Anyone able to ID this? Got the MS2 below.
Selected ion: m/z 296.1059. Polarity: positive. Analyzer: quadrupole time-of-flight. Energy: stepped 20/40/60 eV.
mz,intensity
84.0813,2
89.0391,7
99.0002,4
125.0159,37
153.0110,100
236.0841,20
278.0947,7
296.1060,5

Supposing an [M+H]+ ion, M works out to 296.1059 - 1.0073 = 295.0986 Da.
Mass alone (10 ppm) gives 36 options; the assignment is C15H18ClNO3, error +3.7 ppm, RDBE 7.
My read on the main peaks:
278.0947 C15H17ClNO2+, loss of water (H2O)
236.0841 C13H15ClNO+, loss of acetic acid (C2H4O2)
153.0110 C8H6ClO+, loss of C7H13NO2
125.0159 C7H6Cl+, loss of C8H13NO3; chlorobenzyl
89.0391 C7H5+, loss of C8H14ClNO3
Fragment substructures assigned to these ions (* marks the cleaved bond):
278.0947 *C(=O)CC1CCCCN1C(=O)c1cccc(C)c1Cl
236.0841 *C1CCCCN1C(=O)c1cccc(C)c1Cl
153.0110 *C(=O)c1cccc(C)c1Cl
125.0159 *c1cccc(C)c1Cl
This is 2-[1-(2-chloro-3-methylbenzoyl)piperidin-2-yl]acetic acid (C15H18ClNO3): Cc1cccc(C(=O)N2CCCCC2CC(=O)O)c1Cl
Other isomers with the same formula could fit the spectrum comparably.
